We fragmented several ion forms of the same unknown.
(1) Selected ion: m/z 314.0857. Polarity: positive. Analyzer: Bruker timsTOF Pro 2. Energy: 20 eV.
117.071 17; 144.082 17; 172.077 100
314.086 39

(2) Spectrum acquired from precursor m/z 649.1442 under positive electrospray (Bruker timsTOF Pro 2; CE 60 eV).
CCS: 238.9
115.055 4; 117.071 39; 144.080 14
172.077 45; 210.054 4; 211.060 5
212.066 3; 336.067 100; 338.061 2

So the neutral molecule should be 313.0784 from 314.0857 as [M+H]+, 313.0775 from 649.1442 as [2M+Na]+.
Best-fit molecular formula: C17H15NO3S. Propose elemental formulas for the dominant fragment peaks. from the [M+H]+ precursor, 172.077 C11H10NO+; 144.082 C10H10N+. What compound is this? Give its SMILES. Cc1ccc(-c2nc(CS(=O)(=O)c3ccccc3)co2)cc1.
